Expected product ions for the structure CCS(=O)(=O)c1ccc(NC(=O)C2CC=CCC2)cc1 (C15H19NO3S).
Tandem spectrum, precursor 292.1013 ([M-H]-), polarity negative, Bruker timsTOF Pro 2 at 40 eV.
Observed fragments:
INTENSE [above 30% of base peak]: 118.030 [C7H4NO-] 181.992 [C7H4NO3S-] 199.101 [C13H13NO-]
MODERATE [5-30%]: 107.038 [C6H5NO-] 134.025 155.004 [C6H5NO2S-] 184.044 [C8H10NO2S-]
FAINT [below 5%]: 91.043 [C6H5N-] 92.051 [C6H6N-] 145.054 [C9H7NO-] 292.101 [C15H18NO3S-]
Ion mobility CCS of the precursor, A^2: 173.7
